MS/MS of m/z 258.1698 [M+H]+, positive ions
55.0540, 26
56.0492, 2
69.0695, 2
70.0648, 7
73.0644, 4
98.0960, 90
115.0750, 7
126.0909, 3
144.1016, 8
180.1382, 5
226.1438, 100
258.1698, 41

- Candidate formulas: C13H23NO4 (-0.7 ppm), C14H24FNS (+4.6 ppm)
- What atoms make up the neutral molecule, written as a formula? C13H23NO4
- For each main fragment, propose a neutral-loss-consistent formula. 226.1438 C12H20NO3+, 144.1016 C7H14NO2+, 115.0750 C6H11O2+, 98.0960 C6H12N+, 55.0540 C4H7+
- SMILES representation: CC1(C(=O)O)CCCN(C(=O)CCC(C)OC)C1
- Instrument: Orbitrap ID-X
- Energy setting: stepped or merged NCE 15/20/60
